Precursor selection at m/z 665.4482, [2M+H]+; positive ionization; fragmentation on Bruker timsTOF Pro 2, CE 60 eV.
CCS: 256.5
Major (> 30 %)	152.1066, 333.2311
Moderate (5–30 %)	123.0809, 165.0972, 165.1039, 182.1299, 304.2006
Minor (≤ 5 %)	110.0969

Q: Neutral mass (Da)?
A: 332.2212
Q: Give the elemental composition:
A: C18H28N4O2
Q: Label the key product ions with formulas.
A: 165.1039 C9H13N2O+; 152.1066 C9H14NO+; 123.0809 C8H11O+
Q: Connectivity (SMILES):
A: CCc1n[nH]c(=O)c(CNC(=O)C2CC2C2CCNCC2)c1CC
